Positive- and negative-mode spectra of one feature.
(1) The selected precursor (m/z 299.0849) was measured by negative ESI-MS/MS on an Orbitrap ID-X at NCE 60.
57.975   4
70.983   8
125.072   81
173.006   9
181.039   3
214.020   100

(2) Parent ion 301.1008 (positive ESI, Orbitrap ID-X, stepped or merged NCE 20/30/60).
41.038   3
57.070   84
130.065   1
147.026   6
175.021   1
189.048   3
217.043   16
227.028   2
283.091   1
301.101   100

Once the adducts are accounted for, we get 300.0922 from 299.0849 as [M-H]-; 300.0935 from 301.1008 as [M+H]+.
FORMULA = C16H16N2O2S
FRAGMENTS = from the [M-H]- precursor, 214.020 C11H6N2OS-
SMILES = CC(C)(C)C(=O)Nc1nc(-c2cc3ccccc3o2)cs1
